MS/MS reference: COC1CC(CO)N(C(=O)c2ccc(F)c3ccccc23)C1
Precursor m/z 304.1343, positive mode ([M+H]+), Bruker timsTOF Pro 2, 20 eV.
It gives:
114.092:19 [C6H12NO+];
173.040:100 [C11H6FO+];
304.134:10 [C17H19FNO3+]
